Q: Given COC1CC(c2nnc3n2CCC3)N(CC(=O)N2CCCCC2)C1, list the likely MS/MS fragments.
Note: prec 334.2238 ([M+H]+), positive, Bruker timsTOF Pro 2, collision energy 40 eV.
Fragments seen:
Ion m/z    INTENSITY
193.1342   100
225.1606   42
80.0499    28
98.0970    12
114.0919   11
110.0718   3
221.1410   3
82.0657    2
CCS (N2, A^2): 183.7
